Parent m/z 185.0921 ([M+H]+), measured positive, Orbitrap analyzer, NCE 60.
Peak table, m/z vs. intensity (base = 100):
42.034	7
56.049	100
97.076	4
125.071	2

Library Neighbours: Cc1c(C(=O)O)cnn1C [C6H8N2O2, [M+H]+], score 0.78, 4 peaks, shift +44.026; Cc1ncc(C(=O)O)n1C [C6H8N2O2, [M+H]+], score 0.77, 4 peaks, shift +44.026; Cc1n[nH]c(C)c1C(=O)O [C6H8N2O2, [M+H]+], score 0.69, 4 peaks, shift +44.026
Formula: C8H12N2O3
Fragments: 97.076 C5H9N2+
Groups: carboxylic acid, pyrazole
Smiles: Cc1nn(C)c(C)c1OCC(=O)O
